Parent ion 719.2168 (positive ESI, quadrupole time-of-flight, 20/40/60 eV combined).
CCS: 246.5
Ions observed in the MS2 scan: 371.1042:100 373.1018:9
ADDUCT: [2M+Na]+
FORMULA: C17H20N2O4S
